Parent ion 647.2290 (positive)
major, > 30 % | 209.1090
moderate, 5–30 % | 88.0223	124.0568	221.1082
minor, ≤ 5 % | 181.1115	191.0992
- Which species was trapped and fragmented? [2M+H]+
- Determine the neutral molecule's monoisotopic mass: 323.1104
- Formula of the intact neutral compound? C15H18FN3O2S
- Inferred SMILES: CN(C(=O)C1CSCN1)C1CCN(c2ccccc2F)C1=O
- MS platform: Bruker timsTOF Pro 2
- CE: 60 eV
- CCS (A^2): 234.6
